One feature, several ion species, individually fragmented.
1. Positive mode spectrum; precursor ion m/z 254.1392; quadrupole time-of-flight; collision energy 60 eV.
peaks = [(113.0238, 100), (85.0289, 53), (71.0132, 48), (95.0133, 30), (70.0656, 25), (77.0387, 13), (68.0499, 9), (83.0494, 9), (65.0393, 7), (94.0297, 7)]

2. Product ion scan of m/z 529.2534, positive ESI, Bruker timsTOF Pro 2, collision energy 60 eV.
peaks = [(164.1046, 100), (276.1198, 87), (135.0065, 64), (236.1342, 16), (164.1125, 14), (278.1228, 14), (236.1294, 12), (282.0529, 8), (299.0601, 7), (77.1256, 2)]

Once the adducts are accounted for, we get 253.1319 from 254.1392 as [M+H]+; 253.1321 from 529.2534 as [2M+Na]+.
1. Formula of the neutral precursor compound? C13H19NO4
2. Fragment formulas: from the [M+H]+ precursor, 113.0238 C5H5O3+, 95.0133 C5H3O2+, 85.0289 C4H5O2+, 71.0132 C3H3O2+, 70.0656 C4H8N+
3. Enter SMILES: O=C(O)C1CC1C(=O)N(CC1CCOC1)C1CC1
